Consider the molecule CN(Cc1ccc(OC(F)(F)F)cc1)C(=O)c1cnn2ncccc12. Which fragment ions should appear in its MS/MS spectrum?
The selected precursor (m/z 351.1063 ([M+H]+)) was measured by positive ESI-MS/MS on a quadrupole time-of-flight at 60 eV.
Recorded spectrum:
'63.0227' '3' (C5H3+),
'68.9945' '35' (CF3+),
'83.0291' '14',
'89.0382' '3' (C7H5+),
'90.0339' '3',
'109.0449' '80',
'118.0403' '2' (C6H4N3+),
'120.0555' '7' (C6H6N3+),
'127.0355' '3' (C7H5F2+),
'146.0353' '17' (C7H4N3O+),
'175.0372' '100' (C8H6F3O+)
